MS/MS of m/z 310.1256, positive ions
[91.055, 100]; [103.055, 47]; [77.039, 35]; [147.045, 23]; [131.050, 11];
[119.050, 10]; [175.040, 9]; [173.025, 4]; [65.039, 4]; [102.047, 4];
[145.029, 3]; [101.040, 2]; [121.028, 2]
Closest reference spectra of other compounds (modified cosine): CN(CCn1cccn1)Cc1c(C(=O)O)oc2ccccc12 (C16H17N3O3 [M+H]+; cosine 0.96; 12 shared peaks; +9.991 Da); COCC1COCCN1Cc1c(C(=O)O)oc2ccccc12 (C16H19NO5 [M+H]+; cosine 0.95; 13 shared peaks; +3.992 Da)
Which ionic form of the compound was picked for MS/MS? [M+H]+
Based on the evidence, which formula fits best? C16H17F2NO3
Annotate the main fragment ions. 175.040 C10H7O3+; 131.050 C9H7O+; 77.039 C6H5+
Which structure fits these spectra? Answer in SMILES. O=C(O)c1oc2ccccc2c1CN(CC(F)F)C1CCC1
Instrument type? Bruker timsTOF Pro 2
Collision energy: 60 eV
Collision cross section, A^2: 163.3
